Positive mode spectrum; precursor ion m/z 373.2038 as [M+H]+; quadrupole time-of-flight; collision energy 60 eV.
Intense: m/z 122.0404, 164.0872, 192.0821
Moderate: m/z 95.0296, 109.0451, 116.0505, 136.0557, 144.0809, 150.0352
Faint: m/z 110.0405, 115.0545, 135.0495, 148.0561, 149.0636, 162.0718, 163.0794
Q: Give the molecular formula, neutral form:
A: C20H25FN4O2
Q: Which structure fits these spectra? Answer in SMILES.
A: CCc1n[nH]c(=O)c(CNC(=O)c2ccc(N3CCCC3)c(F)c2)c1CC
